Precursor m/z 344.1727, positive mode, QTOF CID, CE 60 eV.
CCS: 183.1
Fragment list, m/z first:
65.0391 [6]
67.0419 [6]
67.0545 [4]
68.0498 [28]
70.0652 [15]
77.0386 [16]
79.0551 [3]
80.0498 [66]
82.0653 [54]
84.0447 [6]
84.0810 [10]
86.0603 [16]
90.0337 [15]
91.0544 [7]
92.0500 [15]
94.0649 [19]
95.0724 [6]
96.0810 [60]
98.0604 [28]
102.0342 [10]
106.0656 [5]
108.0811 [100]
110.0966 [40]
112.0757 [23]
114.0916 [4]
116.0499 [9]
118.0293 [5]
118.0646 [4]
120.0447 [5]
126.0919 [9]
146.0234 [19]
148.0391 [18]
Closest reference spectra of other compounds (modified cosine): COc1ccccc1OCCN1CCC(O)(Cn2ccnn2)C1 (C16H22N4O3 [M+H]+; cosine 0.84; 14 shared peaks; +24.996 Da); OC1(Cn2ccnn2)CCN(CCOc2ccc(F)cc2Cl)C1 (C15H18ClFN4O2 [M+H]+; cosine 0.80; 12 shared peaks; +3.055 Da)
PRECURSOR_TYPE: [M+H]+
Which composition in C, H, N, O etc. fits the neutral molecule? C17H21N5O3
How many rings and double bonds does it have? 10
Report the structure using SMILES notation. COc1cc(C#N)ccc1OCCN1CCC(O)(Cn2ccnn2)C1
